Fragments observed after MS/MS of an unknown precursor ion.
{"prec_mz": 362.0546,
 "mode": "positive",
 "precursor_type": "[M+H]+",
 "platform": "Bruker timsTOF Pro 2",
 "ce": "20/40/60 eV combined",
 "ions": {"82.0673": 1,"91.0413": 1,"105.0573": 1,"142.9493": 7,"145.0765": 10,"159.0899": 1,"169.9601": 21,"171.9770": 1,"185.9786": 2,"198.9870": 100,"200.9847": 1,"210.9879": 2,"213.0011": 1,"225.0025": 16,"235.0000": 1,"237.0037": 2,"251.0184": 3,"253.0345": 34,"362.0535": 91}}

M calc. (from [M+H]+): 362.0546 - 1.0073 = 361.0473 Da
Allowing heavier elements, C13H20BrN3O2S fits at +3.8 ppm (RDBE 5).
Given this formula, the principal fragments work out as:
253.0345 C11H14BrN2+, loss of C2H7NO2S
225.0025 C9H10BrN2+, loss of C4H11NO2S
198.9870 C7H8BrN2+, loss of C6H13NO2S
169.9601 C6H5BrN+, loss of C7H16N2O2S
145.0765 C9H9N2+, loss of C4H12BrNO2S
Fragment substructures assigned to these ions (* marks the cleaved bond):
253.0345 *C1CCN(c2ccc(Br)c(C)n2)CC1
169.9601 *c1ccc(Br)c(C)n1
Best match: C1CN(c2ccc(Br)c(C)n2)CCC1NS(=O)(=O)CC [C13H20BrN3O2S]
